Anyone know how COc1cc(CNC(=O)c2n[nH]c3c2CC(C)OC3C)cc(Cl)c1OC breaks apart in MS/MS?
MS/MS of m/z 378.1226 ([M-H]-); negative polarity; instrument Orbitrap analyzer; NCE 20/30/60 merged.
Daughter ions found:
<peaks>
<p mz="54.034" ab="10"/>
<p mz="107.061" ab="34"/>
<p mz="151.087" ab="15"/>
<p mz="168.993" ab="38"/>
<p mz="170.000" ab="14"/>
<p mz="179.016" ab="6"/>
<p mz="184.016" ab="31"/>
<p mz="196.042" ab="12"/>
<p mz="334.095" ab="62"/>
<p mz="378.121" ab="100"/>
</peaks>
